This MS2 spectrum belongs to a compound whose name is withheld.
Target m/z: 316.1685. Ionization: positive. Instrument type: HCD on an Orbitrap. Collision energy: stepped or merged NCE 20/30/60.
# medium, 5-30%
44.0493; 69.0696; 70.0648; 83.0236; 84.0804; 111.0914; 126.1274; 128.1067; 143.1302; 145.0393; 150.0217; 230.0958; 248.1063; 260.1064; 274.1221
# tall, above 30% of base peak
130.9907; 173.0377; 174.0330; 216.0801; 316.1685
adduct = [M+H]+
precursor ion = C14H26N3O3S+
fragments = 216.0801 C8H14N3O2S+, 173.0377 C6H9N2O2S+, 130.9907 C3H3N2O2S+
formula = C14H25N3O3S
groups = sulfonamide, pyrazole
smiles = CC(C)C1CN(S(=O)(=O)c2cnn(C(C)C)c2)CCCO1
